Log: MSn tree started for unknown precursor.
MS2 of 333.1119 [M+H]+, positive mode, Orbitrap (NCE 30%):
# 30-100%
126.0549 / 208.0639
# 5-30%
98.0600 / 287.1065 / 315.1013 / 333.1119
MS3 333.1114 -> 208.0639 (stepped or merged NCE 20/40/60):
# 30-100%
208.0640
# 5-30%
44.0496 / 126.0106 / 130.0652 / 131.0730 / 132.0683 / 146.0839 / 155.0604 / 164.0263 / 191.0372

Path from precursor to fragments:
C16H18ClN4O2+ -(C6H7NO2)-> C10H11ClN3+
formula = C16H17ClN4O2
name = N-[1-(4-chlorophenyl)-4-methyl-1H-pyrazol-3-yl]-2-oxopiperidine-4-carboxamide
smiles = Cc1cn(-c2ccc(Cl)cc2)nc1NC(=O)C1CCNC(=O)C1
